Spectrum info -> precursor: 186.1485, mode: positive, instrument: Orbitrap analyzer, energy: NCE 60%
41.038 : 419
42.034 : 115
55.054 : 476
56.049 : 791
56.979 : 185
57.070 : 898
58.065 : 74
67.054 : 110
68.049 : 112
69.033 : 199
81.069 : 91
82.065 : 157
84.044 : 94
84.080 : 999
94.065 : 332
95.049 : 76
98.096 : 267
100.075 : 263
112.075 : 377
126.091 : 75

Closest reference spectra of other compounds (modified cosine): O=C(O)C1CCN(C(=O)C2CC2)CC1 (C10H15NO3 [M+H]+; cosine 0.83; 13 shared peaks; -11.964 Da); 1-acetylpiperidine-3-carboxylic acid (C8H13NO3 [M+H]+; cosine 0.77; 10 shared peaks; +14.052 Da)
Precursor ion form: [M+H]+
What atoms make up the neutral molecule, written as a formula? C10H19NO2
Label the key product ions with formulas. 84.080 C5H10N+; 57.070 C4H9+; 56.049 C3H6N+; 55.054 C4H7+; 41.038 C3H5+
IHD? 2
